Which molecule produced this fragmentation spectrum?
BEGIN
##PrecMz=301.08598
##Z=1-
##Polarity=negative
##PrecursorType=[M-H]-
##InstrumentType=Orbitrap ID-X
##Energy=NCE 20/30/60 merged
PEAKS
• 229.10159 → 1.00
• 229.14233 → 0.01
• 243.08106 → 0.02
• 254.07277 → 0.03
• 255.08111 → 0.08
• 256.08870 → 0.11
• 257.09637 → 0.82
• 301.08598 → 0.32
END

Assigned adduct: [M-H]-. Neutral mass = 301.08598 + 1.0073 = 302.0933 Da.
Candidates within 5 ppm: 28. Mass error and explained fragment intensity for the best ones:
C10H12F2N6O3 -2.1 ppm, 95%
C12H15F5O3 -2.9 ppm, 99%
C20H14O3 -3.4 ppm, 99%
C11H16FN4O3P -3.8 ppm, 99%
Tied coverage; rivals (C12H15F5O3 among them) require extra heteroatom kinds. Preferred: C20H14O3, -3.4 ppm, RDBE 14.
Taking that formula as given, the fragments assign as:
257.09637 C19H13O-, loss of carbon dioxide (CO2)
256.08870 C19H12O-, loss of CHO2
255.08111 C19H11O-, loss of formic acid (or H2O + CO) (CH2O2)
229.10159 C18H13-, loss of C2O3
Taken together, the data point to O=C(O)c1ccccc1C(=O)c1ccc2c3c(cccc13)CC2 (C20H14O3).
